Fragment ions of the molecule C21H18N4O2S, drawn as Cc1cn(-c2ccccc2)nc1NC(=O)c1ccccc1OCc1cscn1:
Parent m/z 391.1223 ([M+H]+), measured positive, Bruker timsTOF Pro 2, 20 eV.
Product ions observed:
218.0276 ... 100 [C11H8NO2S+];
391.1231 ... 26 [C21H19N4O2S+];
271.1016 ... 14 [C14H15N4S+];
220.0248 ... 6;
98.0059 ... 4 [C4H4NS+];
174.1027 ... 3 [C10H12N3+];
373.1116 ... 3 [C21H17N4OS+]
